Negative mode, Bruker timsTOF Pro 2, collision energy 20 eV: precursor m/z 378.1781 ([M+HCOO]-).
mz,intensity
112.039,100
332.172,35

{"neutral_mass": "333.1801", "formula": "C16H23N5O3", "smiles": "CNC(=O)C1CC(=O)N(C2CN(c3nccc(OC(C)C)n3)C2)C1"}
